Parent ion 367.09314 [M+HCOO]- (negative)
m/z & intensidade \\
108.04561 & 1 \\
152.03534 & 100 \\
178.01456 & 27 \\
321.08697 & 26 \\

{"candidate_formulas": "C15H18ClF3O2 (+0.6 ppm), C18H14N2O4 (-1.3 ppm), C8H20F2N4O3S2 (+1.4 ppm); 35 CHNOPSFCl formulas within 5 ppm", "formula": "C18H14N2O4", "precursor_ion": "C19H15N2O6-", "fragments": "321.08697 C18H13N2O4-; 178.01456 C8H4NO4-; 152.03534 C7H6NO3-", "smiles": "c1(NC(=O)Nc2ccc3ccccc3c2)cc(O)cc(C(=O)O)c1", "name": "FzM1.8", "instrument": "Orbitrap ID-X", "collision_energy": "NCE 20%"}
